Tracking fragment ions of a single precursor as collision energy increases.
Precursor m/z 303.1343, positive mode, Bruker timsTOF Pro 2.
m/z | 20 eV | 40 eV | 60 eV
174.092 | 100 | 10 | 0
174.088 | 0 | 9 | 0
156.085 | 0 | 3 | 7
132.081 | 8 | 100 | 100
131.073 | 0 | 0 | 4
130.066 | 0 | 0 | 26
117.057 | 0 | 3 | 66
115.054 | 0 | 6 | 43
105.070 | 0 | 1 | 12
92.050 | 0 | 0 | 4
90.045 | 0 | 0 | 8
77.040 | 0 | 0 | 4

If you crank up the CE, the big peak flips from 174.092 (C11H12NO+) to 132.081 (C9H10N+).
ADDUCT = [M+H]+
FRAGMENTS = 174.092 C11H12NO+; 132.081 C9H10N+; 130.066 C9H8N+; 117.057 C8H7N+; 115.054 C9H7+; 105.070 C8H9+
FORMULA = C16H18N2O4
SMILES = CC(=O)N1CCC(NC(=O)C2(C(=O)O)CC2)c2ccccc21
